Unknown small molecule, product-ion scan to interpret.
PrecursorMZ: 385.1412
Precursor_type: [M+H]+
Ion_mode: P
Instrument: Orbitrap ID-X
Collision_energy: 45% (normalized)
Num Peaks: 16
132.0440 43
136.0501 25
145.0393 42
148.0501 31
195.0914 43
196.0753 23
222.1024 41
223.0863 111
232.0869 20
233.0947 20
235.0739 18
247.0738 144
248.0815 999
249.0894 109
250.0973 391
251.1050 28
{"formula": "C21H16N6O2", "groups": "amide; benzene ring; pyridine; imidazole", "smiles": "O=C(Nc1cccc(Cn2nc3ccccn3c2=O)c1)c1ccc2cncn2c1"}
